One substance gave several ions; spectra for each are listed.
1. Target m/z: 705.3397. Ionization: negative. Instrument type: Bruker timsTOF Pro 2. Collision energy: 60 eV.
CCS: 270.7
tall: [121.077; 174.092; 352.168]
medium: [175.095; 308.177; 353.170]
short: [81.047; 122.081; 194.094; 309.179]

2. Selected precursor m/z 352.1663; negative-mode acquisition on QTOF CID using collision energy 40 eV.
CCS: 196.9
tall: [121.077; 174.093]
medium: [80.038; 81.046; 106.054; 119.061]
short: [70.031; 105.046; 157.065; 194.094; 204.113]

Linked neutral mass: 353.1735 from 705.3397 as [2M-H]-, 353.1736 from 352.1663 as [M-H]-
formula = C20H23N3O3
fragments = from the [2M-H]- precursor, 352.168 C20H22N3O3-; 308.177 C19H22N3O-; 194.094 C9H12N3O2-; 174.092 C11H12NO-; 121.077 C7H9N2-
smiles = Cn1cncc1C1CN(C(=O)C2CC(c3ccccc3)C2)CC1C(=O)O
